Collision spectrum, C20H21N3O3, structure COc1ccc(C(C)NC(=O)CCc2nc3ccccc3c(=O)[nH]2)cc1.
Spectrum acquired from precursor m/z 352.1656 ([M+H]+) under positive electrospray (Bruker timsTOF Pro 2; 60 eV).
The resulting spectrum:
77.0401 30
79.0554 34
91.0555 16
103.0551 50
105.0709 100
120.0580 27
135.0812 99
173.0717 41
